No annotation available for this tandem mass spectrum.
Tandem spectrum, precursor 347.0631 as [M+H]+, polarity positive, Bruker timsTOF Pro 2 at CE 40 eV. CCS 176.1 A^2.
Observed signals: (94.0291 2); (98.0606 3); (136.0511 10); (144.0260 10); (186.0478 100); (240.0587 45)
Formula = C12H12F2N4O4S
Rdbe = 8
Smiles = CN1CCC(c2nc(-c3ccc(OC(F)F)cn3)no2)S1(=O)=O
Name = 5-{3-[5-(difluoromethoxy)pyridin-2-yl]-1,2,4-oxadiazol-5-yl}-2-methyl-1lambda6,2-thiazolidine-1,1-dione
